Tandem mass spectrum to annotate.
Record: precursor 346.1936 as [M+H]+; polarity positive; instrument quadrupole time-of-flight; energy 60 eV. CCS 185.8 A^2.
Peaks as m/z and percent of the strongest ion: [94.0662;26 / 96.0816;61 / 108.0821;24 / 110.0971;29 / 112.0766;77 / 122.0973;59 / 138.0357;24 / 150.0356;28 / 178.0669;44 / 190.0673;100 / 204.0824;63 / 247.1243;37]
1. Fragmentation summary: 204.0824 C12H11FNO+; 190.0673 C11H9FNO+; 112.0766 C6H10NO+
2. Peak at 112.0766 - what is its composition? C6H10NO+
3. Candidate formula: C19H24FN3O2
4. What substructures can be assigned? lactam, tertiary amine, benzene ring, piperidine, aryl fluoride
5. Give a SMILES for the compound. CC(C)N1CCC(N2CCC(c3noc4cc(F)ccc34)CC2)C1=O
